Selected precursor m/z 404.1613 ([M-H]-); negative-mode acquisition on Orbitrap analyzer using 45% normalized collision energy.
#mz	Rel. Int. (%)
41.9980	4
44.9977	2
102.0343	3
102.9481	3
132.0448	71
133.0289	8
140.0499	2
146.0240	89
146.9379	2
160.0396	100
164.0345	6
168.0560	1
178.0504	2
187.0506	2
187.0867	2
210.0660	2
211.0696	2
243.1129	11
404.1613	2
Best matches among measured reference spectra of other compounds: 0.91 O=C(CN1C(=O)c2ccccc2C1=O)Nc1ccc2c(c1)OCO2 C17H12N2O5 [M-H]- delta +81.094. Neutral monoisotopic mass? 405.1689. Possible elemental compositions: C23H23N3O4 (-0.7 ppm), C13H27ClF3N7S (-0.9 ppm), C14H29ClFN3O7 (+1.9 ppm), C13H24ClF4N7O (+4.6 ppm); 59 CHNOPSFCl formulas within 5 ppm. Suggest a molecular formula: C23H23N3O4. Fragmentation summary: 160.0396 C9H6NO2-, 146.0240 C8H4NO2-, 132.0448 C8H6NO-. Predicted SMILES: CC(C)CN1C(=O)CCc2cc(NC(=O)CN3C(=O)c4ccccc4C3=O)ccc21.
